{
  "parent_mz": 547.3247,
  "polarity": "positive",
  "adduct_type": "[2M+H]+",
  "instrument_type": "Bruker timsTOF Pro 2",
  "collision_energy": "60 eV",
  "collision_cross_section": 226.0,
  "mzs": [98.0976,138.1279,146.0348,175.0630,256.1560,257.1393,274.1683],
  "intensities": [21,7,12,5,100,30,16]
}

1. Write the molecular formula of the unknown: C14H19N5O
2. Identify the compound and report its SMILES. CC1CCCN(C(=O)c2cn3cccnc3n2)C1CN
